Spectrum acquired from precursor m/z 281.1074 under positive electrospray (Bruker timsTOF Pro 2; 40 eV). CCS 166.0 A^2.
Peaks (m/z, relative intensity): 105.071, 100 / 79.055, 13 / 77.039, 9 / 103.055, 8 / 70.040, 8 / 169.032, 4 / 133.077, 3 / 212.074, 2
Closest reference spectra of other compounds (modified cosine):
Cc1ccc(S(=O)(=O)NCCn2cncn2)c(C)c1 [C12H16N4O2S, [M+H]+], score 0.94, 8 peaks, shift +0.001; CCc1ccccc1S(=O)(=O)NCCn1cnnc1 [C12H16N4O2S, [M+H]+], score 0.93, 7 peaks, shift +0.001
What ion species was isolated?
[M+H]+
What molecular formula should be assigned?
C12H16N4O2S
Output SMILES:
n1(CCNS(=O)(=O)c2ccc(C)c(C)c2)cncn1
